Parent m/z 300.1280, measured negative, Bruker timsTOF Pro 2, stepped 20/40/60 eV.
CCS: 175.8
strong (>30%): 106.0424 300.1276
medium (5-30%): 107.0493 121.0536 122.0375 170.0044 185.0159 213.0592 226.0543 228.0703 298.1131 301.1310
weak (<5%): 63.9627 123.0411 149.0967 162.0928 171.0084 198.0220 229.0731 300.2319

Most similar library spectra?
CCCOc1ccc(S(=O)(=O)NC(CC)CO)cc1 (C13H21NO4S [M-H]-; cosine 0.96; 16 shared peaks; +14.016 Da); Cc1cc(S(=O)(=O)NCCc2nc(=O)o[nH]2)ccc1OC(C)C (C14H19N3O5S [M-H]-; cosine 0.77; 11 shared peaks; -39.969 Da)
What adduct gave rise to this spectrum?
[M-H]-
Formula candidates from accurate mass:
C14H23NO4S (+1.7 ppm), C9H24ClN5O2S (+4.5 ppm), C8H24N5O3PS (+5.1 ppm); 28 CHNOPSFCl formulas within 10 ppm
Identify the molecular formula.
C14H23NO4S
Top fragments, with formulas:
228.0703 C10H14NO3S-, 226.0543 C10H12NO3S-, 213.0592 C10H13O3S-, 185.0159 C7H7NO3S-, 170.0044 C7H6O3S-, 106.0424 C7H6O-
Interpret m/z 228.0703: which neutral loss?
C4H8O
Connectivity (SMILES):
C(C)C(CO)NS(=O)(=O)c1ccc(OCCC)c(C)c1
